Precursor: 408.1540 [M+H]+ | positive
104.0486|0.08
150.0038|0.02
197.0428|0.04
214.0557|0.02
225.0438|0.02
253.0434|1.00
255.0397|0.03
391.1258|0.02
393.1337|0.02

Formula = C22H21N3O5
Smiles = COc1ccc(NC(=O)C(C)NC(=O)c2ccccc2NC(=O)c2ccco2)cc1
Instrument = Bruker timsTOF Pro 2
Collision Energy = stepped 20/40/60 eV
Ccs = 204.7
